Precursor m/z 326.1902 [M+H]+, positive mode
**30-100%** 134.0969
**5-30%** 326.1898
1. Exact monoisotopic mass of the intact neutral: 325.1824
2. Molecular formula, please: C16H27N3O2S
3. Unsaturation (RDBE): 5
4. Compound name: N-(1-{[2-(dimethylamino)phenyl]methyl}piperidin-4-yl)-N-methylmethanesulfonamide
5. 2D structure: CN(C)c1ccccc1CN1CCC(N(C)S(C)(=O)=O)CC1
6. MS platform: Bruker timsTOF Pro 2
7. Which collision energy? 20 eV
8. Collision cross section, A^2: 173.5
